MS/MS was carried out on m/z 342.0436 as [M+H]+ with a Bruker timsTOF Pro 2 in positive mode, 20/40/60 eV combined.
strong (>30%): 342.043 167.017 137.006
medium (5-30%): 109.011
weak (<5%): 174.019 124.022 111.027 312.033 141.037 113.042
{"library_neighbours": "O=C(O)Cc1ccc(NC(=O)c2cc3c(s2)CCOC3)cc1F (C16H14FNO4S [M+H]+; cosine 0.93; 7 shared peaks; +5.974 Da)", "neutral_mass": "341.0356", "formula": "C15H13F2NO2S2", "fragments": "174.019 C7H6F2NS+, 167.017 C8H7O2S+, 137.006 C7H5OS+, 124.022 C6H6NS+, 109.011 C6H5S+", "smiles": "O=C(Nc1ccc(SC(F)F)cc1)c1cc2c(s1)CCOC2", "name": "N-{4-[(difluoromethyl)sulfanyl]phenyl}-4H,6H,7H-thieno[3,2-c]pyran-2-carboxamide"}
